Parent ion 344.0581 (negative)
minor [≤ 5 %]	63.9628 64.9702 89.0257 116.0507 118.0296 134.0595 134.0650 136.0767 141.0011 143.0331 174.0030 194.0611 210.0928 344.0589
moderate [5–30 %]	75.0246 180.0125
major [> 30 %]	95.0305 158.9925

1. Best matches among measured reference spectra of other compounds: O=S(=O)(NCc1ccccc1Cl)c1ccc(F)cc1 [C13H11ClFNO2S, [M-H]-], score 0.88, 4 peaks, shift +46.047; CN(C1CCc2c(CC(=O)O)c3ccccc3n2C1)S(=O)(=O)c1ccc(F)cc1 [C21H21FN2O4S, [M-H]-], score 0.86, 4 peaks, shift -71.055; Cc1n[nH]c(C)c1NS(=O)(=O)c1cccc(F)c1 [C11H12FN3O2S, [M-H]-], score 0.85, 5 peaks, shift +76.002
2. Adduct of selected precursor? [M-H]-
3. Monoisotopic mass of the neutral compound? 345.0646
4. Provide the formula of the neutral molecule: C15H14F3NO3S
5. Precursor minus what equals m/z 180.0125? C7H7F3O
6. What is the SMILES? CC(NS(=O)(=O)c1ccccc1F)c1cccc(OC(F)F)c1
7. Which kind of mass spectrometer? Bruker timsTOF Pro 2
8. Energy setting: 40 eV
9. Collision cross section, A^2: 168.9
